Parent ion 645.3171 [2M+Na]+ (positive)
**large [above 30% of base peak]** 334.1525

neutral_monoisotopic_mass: 311.1634
Neutral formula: C18H21N3O2
Which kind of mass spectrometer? Bruker timsTOF Pro 2
Which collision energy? stepped 20/40/60 eV
CCS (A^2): 253.1
